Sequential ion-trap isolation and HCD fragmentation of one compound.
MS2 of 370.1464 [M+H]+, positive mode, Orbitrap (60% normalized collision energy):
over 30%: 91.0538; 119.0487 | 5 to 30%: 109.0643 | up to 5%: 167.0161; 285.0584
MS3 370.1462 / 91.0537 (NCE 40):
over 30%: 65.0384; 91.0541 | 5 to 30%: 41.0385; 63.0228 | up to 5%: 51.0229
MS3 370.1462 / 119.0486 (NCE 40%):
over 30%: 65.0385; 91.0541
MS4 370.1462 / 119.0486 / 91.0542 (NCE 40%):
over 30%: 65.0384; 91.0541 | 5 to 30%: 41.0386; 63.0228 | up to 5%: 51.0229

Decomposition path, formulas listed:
C21H24NO3S+, minus C14H17NO3S gives C7H7+
C21H24NO3S+, minus C13H17NO2S gives C8H7O+, minus CO gives C7H7+
{"formula": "C21H23NO3S", "smiles": "COc1ccc(C(=S)N2CCCCC2)cc1OC(=O)c1cccc(C)c1"}
